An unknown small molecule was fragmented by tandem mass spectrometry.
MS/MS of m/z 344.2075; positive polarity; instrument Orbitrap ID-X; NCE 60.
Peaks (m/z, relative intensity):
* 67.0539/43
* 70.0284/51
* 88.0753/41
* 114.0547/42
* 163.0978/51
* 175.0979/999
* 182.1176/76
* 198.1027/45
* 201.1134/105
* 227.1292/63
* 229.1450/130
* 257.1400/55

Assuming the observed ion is [M+H]+, M is 344.2075 - 1.0073 = 343.2002 Da.
Only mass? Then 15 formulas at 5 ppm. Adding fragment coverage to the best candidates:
C10H29N7O4S +0.1 ppm, 18%
C18H33NOS2 -0.4 ppm, 11%
C18H25N5O2 -1.8 ppm, 100%
C9H27FN9O2P -2.1 ppm, 97%
C17H29NO6 +2.1 ppm, 15%
Chosen: C18H25N5O2. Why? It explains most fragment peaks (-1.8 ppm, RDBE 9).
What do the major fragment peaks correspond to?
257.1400 C14H17N4O+, loss of morpholine (C4H9NO)
229.1450 C13H17N4+, loss of C5H9NO2
227.1292 C13H15N4+, loss of C5H11NO2
201.1134 C11H13N4+, loss of C7H13NO2
182.1176 C10H16NO2+, loss of C8H10N4
175.0979 C9H11N4+, loss of C9H15NO2
163.0978 C8H11N4+, loss of C10H15NO2
The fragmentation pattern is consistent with CCc1c[nH]c2ncnc(N3CCC(C(=O)N4CCOCC4)CC3)c12, formula C18H25N5O2.
